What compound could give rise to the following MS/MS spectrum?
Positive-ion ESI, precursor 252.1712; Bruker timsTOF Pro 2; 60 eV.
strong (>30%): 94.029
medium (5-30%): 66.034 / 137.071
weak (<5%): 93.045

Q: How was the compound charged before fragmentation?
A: [M+H]+
Q: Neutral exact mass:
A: 251.1634
Q: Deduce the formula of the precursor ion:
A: C13H22N3O2+
Q: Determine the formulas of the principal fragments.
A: 137.071 C7H9N2O+, 94.029 C5H4NO+, 66.034 C4H4N+
Q: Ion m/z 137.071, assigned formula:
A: C7H9N2O+
Q: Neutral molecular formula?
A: C13H21N3O2
Q: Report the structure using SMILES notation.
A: CC1(C)COCCN1CCNC(=O)c1ccc[nH]1
